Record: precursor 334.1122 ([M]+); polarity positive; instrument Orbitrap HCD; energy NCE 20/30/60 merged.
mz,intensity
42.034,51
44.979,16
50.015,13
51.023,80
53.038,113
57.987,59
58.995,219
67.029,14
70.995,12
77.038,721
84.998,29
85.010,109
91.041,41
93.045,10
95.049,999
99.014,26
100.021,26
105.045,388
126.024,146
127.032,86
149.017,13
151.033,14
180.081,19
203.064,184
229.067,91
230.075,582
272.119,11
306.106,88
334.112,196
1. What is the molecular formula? C18H16N5S+
2. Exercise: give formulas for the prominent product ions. 77.038 C6H5+
3. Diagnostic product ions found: 77.038 = phenyl
4. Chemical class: Organoheterocyclic compounds > Azoles > Tetrazoles
5. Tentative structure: Cc1nc(-[n+]2nc(-c3ccccc3)nn2-c2ccccc2)sc1C
6. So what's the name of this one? Thiazolyl Blue cation
